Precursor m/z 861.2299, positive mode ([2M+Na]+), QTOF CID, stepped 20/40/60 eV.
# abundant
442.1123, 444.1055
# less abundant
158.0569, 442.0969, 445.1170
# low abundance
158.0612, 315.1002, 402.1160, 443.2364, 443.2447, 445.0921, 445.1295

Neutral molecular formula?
C20H26BrN3O2
Fragmentation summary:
158.0612 C10H8NO+, 158.0569 C8H9NNaO+
What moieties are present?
amide, benzene ring, pyrazole, aryl bromide
Structure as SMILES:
c1nn(C(C)C)cc1C1OCCC1C(=O)NC(C)Cc1ccc(Br)cc1
